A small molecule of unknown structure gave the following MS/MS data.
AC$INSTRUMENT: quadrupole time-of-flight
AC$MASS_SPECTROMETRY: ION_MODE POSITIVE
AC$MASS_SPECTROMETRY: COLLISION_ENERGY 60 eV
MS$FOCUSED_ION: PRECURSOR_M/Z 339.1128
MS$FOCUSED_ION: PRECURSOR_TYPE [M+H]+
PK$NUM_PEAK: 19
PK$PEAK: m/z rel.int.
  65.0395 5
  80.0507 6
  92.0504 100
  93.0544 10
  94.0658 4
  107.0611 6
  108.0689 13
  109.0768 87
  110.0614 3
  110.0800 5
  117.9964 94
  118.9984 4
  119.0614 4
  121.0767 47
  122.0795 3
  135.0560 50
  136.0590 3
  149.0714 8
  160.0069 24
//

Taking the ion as [M+H]+, the neutral mass is 339.1128 - 1.0073 = 338.1055 Da.
For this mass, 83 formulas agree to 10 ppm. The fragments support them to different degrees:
C12H12F2N8O2 +1.2 ppm, 99%
C14H18N4O4S +1.9 ppm, 99%
C9H13F3N8O3 -2.2 ppm, 99%
Product-ion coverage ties C14H18N4O4S with C12H12F2N8O2; formula assigned as C14H18N4O4S (+1.9 ppm, RDBE 8).
Major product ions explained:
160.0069 C5H6NO3S+, loss of C9H13N3O
135.0560 C7H7N2O+, loss of C7H12N2O3S
121.0767 C7H9N2+, loss of C7H10N2O4S
117.9964 C3H4NO2S+, loss of C11H15N3O2
109.0768 C6H9N2+, loss of C8H10N2O4S
108.0689 C6H8N2+, loss of C8H11N2O4S
92.0504 C6H6N+, loss of C8H13N3O4S
Bond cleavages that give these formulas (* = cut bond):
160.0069 *S(=O)(=O)c1c(C)noc1C
135.0560 *C(=O)Nc1ccc(C)cn1
109.0768 *Nc1ccc(C)cn1
108.0689 *Nc1ccc(C)cn1
Structure: Cc1ccc(NC(=O)CN(C)S(=O)(=O)c2c(C)noc2C)nc1 (C14H18N4O4S).
